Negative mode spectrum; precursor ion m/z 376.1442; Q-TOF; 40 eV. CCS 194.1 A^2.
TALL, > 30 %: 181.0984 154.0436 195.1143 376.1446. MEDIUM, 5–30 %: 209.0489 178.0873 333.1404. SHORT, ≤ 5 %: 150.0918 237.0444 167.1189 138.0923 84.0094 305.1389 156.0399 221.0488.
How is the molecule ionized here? [M-H]-
Which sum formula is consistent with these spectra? C19H24ClN3O3
Formula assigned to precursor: C19H23ClN3O3-
Note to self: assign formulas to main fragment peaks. 333.1404 C18H22ClN2O2-; 237.0444 C11H10ClN2O2-; 209.0489 C10H10ClN2O-; 195.1143 C10H15N2O2-; 181.0984 C9H13N2O2-; 178.0873 C10H12NO2-; 154.0436 C8H9ClN-; 150.0918 C9H12NO-
Q: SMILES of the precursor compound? N1(CC(=O)Nc2c(C)cc(C)cc2Cl)C(=O)NC2(CCC(C)CC2)C1=O
